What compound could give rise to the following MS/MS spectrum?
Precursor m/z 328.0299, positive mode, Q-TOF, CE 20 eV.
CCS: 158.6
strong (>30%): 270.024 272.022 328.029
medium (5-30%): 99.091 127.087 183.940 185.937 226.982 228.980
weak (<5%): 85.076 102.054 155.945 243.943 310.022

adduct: [M+H]+
formula: C12H14BrN3O3
smiles: O=C(CO)N1CCN(C(=O)c2ccc(Br)cn2)CC1
name: 1-[4-(5-bromopyridine-2-carbonyl)piperazin-1-yl]-2-hydroxyethan-1-one
